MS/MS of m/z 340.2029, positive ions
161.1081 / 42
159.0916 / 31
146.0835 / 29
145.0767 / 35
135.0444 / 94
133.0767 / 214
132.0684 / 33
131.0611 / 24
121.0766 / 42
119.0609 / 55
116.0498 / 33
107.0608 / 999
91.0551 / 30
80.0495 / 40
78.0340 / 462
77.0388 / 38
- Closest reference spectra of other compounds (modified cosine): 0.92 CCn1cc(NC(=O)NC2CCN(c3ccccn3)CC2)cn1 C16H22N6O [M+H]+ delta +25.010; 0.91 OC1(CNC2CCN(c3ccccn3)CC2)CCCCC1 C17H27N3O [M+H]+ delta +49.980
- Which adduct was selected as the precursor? [M+H]+
- Suggest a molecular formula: C20H25N3O2
- IHD? 10
- Structure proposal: Cc1ccc(OCC(=O)N(C)C2CCN(c3ccccn3)CC2)cc1
- Instrument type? Bruker timsTOF Pro 2
- Energy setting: 60 eV
- Collision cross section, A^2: 178.4
